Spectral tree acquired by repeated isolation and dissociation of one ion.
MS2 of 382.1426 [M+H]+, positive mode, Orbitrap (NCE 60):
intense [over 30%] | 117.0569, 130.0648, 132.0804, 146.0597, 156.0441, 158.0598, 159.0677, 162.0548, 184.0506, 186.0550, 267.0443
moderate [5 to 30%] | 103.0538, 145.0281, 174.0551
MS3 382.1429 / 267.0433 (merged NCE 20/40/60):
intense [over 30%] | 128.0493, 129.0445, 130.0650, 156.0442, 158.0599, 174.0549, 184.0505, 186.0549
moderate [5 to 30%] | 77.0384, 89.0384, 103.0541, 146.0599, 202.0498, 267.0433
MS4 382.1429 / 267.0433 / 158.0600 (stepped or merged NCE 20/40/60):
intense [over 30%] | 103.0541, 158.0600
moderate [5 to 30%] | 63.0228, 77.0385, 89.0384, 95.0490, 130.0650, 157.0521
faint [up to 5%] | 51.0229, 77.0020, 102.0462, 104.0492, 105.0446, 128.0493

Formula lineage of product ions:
C17H24N3O5S+, minus C6H13NO gives C11H11N2O4S+, minus CH3NO3S gives C10H8NO+
{"formula": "C17H23N3O5S", "smiles": "COc1ccc(-c2c(C)noc2NC(C)=O)cc1S(=O)(=O)NC(C)(C)C", "name": "N-{4-[3-(TERT-BUTYLSULFAMOYL)-4-METHOXYPHENYL]-3-METHYL-1,2-OXAZOL-5-YL}ACETAMIDE"}
